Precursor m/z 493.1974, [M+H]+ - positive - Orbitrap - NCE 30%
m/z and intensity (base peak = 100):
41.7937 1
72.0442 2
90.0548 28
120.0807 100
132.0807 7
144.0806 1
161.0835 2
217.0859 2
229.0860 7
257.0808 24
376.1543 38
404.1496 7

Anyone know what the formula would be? C27H28N2O7. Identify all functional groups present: carboxylic acid; amide; benzene ring. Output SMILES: Cc1cc(OCC(=O)NC(Cc2ccccc2)C(=O)NCCC(=O)O)c2c3c(c(=O)oc2c1)CCC3. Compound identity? EiM07-17368.
